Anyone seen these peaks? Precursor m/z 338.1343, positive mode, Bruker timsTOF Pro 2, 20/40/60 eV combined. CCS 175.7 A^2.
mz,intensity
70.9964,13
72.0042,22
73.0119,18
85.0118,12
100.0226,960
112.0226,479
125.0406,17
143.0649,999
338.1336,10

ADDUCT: [M+H]+
FORMULA: C16H20FN3O2S
GROUPS: urea, benzene ring, thiazole, aryl fluoride
SMILES: Cc1csc(CN(C)C(=O)NC(C)COc2ccccc2F)n1
NAME: 1-[1-(2-fluorophenoxy)propan-2-yl]-3-methyl-3-[(4-methyl-1,3-thiazol-2-yl)methyl]urea
